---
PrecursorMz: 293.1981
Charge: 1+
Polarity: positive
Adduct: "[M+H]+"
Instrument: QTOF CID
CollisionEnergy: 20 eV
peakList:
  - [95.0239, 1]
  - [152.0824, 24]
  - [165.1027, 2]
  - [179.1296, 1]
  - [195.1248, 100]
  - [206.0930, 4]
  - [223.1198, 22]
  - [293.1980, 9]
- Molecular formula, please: C15H24N4O2
- Enter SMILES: CCC(CC)n1nccc1C(=O)N1CCCNC(=O)C1C
